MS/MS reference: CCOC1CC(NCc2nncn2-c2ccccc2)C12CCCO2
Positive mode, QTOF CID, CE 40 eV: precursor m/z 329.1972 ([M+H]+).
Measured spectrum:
High [30-100%]: 146.072 [C8H8N3+]. Mid [5-30%]: 81.071 [C6H9+] / 94.066 [C6H8N+] / 109.066 [C7H9O+] / 120.082 [C8H10N+] / 138.092 [C8H12NO+]. Low [0-5%]: 77.039 [C6H5+] / 79.055 [C6H7+] / 92.050 [C6H6N+] / 96.081 [C6H10N+] / 99.045 [C5H7O2+] / 110.061 [C6H8NO+] / 111.081 [C7H11O+] / 121.065 [C8H9O+] / 127.076 [C7H11O2+] / 131.061 / 158.072 [C9H8N3+].
